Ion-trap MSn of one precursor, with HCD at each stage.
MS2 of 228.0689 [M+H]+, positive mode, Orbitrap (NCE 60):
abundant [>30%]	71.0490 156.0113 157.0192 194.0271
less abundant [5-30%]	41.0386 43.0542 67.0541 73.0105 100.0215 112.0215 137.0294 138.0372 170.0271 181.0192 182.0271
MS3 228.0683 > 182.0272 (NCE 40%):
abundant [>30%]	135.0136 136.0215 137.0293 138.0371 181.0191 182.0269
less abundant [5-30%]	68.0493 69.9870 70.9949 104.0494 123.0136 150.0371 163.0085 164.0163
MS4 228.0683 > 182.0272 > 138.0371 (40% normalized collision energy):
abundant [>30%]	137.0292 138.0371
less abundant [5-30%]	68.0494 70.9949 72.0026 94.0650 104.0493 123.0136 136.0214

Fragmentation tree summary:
C10H14NO3S+ -(C2H6O)-> C8H8NO2S+ -(CO2)-> C7H8NS+
1. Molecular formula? C10H13NO3S
2. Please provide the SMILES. Cc1nc(C2CCCOC2)sc1C(=O)O
